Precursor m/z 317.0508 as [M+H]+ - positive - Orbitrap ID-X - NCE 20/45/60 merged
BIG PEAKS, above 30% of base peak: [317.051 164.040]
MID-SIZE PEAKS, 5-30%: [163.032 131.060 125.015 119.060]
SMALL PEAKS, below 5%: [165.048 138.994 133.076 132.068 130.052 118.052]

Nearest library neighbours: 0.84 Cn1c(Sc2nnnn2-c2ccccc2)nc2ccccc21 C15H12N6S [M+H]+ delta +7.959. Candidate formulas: C15H13N2O2PS (0.0 ppm), C16H13ClN2OS (-0.6 ppm), C12H11F2N2O4P (+3.4 ppm), C10H17FO6S2 (-4.9 ppm); 36 CHNOPSFCl formulas within 5 ppm. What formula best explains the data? C16H13ClN2OS. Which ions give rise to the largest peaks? 164.040 C8H8N2S+; 163.032 C8H7N2S+; 138.994 C7H4ClO+; 132.068 C8H8N2+; 131.060 C8H7N2+; 125.015 C7H6Cl+; 119.060 C7H7N2+; 118.052 C7H6N2+. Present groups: ketone, thioether, benzene ring, imidazole, aryl chloride. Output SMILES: Cn1c(SCC(=O)c2ccc(Cl)cc2)nc2ccccc21.
